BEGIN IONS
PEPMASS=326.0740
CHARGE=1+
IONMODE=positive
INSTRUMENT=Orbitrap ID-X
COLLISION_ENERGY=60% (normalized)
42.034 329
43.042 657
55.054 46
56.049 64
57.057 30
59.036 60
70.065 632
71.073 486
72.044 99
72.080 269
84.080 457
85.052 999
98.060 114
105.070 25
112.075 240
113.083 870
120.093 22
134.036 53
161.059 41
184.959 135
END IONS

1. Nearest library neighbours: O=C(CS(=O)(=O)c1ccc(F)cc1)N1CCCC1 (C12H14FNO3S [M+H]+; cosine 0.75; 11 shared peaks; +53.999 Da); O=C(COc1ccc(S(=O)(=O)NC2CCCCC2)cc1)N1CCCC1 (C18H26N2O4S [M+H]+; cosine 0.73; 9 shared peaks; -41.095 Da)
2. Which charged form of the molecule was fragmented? [M+H]+
3. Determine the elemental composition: C15H20BrNO2
4. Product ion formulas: 113.083 C6H11NO+; 85.052 C4H7NO+; 71.073 C4H9N+; 70.065 C4H8N+; 43.042 C2H5N+
5. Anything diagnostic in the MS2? 70.065 = pyrrolinium (proline/pyrrolidine immonium)
6. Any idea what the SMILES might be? CC(C)c1ccc(OCC(=O)N2CCCC2)c(Br)c1
